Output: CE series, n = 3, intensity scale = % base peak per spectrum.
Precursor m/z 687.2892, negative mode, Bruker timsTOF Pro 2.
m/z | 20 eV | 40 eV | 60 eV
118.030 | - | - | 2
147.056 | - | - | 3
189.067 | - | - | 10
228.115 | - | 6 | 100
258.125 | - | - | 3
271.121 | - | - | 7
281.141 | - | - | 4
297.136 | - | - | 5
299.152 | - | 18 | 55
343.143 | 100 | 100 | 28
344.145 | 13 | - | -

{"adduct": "[2M-H]-", "fragments": "299.152 C16H19N4O2-, 228.115 C13H14N3O-", "formula": "C17H20N4O4", "smiles": "CCn1nc(C)cc1C(=O)Nc1ccc(C(=O)NC(C)C(=O)O)cc1"}
